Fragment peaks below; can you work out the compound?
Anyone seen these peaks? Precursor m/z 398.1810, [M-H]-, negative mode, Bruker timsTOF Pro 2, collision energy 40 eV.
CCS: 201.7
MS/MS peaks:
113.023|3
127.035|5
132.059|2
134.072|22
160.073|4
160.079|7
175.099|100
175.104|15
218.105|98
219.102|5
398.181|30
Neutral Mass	399.1871
Precursor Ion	C21H22F2N5O-
Fragments	218.105 C10H12N5O-, 175.099 C9H11N4-, 134.072 C7H8N3-, 127.035 C7H5F2-
Formula	C21H23F2N5O
Rdbe	12
Groups	amide, benzene ring, pyrrolidine, pyrazole, aryl fluoride
Name	5-{2-[(2,5-difluorophenyl)methyl]pyrrolidine-1-carbonyl}-1',3',5'-trimethyl-1H,1'H-3,4'-bipyrazole
Smiles	Cc1nn(C)c(C)c1-c1cc(C(=O)N2CCCC2Cc2cc(F)ccc2F)[nH]n1
